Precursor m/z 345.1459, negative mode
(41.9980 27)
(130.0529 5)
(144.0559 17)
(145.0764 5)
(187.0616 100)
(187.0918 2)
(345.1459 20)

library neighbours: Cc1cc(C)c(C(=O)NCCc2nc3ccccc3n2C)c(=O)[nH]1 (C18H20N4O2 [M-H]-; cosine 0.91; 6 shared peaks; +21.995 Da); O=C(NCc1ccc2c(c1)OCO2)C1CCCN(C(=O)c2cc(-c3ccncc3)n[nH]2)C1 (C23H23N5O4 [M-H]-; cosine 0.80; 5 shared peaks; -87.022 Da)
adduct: [M-H]-
formula: C19H18N6O
groups: amide; benzene ring; pyridine; imidazole; pyrazole
smiles: Cn1c(CCNC(=O)c2cc(-c3ccccn3)n[nH]2)nc2ccccc21
instrument: Orbitrap ID-X
collision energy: NCE 20/30/60 merged
